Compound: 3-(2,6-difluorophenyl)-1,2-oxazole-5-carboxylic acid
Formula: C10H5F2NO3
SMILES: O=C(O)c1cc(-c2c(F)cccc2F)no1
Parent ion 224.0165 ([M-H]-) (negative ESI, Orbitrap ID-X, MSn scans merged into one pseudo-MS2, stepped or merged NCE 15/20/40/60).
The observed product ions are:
{Peak: 224.0163 / 6 (C10H4F2NO3-), Peak: 160.0201 / 98 (C9H3FNO-), Peak: 138.0157 / 11, Peak: 118.0096 / 10, Peak: 112.0191 / 6, Peak: 98.0034 / 5, Peak: 93.0142 / 12 (C6H2F-), Peak: 73.0081 / 3 (C6H-), Peak: 65.9983 / 81 (C3NO-), Peak: 65.0031 / 5, Peak: 50.0034 / 2 (C3N-), Peak: 41.9981 / 3, Peak: 41.0028 / 100}
